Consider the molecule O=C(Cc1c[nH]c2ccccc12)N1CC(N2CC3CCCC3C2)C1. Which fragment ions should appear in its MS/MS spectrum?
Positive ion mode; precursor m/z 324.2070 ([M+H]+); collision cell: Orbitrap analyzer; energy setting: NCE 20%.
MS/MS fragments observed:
112.1120/3% = C7H14N+
124.1120/7% = C8H14N+
150.1276/68% = C10H16N+
167.1544/4% = C10H19N2+
215.1181/2% = C13H15N2O+
324.2069/100% = C20H26N3O+
